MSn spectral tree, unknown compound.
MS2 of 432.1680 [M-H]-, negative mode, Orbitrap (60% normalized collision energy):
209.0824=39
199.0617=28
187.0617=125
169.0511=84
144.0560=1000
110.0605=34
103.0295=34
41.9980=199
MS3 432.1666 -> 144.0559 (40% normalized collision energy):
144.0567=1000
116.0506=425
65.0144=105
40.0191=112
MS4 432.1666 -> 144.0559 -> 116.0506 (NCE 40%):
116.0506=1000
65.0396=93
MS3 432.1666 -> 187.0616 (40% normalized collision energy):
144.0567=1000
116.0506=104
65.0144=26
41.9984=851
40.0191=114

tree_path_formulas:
C23H22N5O4- -(C15H16N2O4)-> C8H6N3- -(N2)-> C8H6N-
C23H22N5O4- -(C14H15NO3)-> C9H7N4O-
Q: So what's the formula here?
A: C23H23N5O4
Q: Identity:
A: N-[(2H-1,3-BENZODIOXOL-5-YL)METHYL]-1-[5-(PYRIDIN-4-YL)-1H-PYRAZOLE-3-CARBONYL]PIPERIDINE-3-CARBOXAMIDE
Q: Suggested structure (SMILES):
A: O=C(NCc1ccc2c(c1)OCO2)C1CCCN(C(=O)c2cc(-c3ccncc3)n[nH]2)C1
